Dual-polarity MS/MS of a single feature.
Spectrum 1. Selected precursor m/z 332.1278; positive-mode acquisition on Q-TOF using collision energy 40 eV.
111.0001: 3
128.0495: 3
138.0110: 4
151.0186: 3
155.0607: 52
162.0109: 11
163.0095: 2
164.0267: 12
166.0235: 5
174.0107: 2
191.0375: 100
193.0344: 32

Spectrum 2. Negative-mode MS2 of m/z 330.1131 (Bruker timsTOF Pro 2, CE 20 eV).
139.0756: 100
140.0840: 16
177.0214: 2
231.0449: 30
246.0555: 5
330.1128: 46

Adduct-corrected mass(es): 331.1205 from 332.1278 as [M+H]+, 331.1204 from 330.1131 as [M-H]-.
{"formula": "C16H18ClN5O", "fragments": "from the [M-H]- precursor, 246.0555 C11H9ClN5-; 140.0840 C6H10N3O-", "smiles": "CCCCc1nnc(NCc2cnn(-c3ccc(Cl)cc3)c2)o1", "name": "5-butyl-N-{[1-(4-chlorophenyl)-1H-pyrazol-4-yl]methyl}-1,3,4-oxadiazol-2-amine"}
